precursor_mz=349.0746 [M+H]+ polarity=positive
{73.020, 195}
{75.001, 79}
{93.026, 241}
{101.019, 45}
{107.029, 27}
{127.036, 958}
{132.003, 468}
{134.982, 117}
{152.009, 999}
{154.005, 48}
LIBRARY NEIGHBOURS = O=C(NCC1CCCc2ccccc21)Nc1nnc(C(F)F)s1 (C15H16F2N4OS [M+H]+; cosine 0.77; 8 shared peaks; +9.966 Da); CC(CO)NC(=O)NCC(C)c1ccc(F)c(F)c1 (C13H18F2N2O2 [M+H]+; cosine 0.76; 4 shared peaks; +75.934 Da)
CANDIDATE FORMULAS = C13H12F4N4OS (+1.5 ppm), C20H13ClN2O2 (+2.2 ppm), C12H18Cl2N6S (-5.0 ppm), C21H16OS2 (+8.8 ppm); 120 CHNOPSFCl formulas within 10 ppm
FORMULA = C13H12F4N4OS
FRAGMENTS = 134.982 C3HF2N2S+; 132.003 C3H3FN3S+; 127.036 C7H5F2+
SMILES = CCC(NC(=O)Nc1nnc(C(F)F)s1)c1cc(F)ccc1F
NAME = 3-[5-(difluoromethyl)-1,3,4-thiadiazol-2-yl]-1-[1-(2,5-difluorophenyl)propyl]urea
INSTRUMENT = Bruker timsTOF Pro 2
COLLISION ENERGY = 60 eV
CCS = 175.8
